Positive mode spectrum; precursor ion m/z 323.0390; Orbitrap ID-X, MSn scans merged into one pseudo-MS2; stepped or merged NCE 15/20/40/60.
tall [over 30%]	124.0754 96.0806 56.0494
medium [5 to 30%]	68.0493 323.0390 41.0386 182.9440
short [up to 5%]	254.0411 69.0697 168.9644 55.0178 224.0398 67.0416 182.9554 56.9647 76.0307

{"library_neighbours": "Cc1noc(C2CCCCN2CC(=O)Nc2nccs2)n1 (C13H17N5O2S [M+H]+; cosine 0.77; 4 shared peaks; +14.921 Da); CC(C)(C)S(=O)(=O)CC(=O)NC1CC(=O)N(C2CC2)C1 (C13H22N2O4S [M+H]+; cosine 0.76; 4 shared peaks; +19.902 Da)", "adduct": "[M+H]+", "formula": "C14H15BrN2O2", "fragments": "124.0754 C7H10NO+, 96.0806 C6H10N+, 68.0493 C4H6N+, 56.0494 C3H6N+, 41.0386 C3H5+", "smiles": "c1cc(Br)ccc1C(=O)NC1CC(=O)N(C2CC2)C1"}
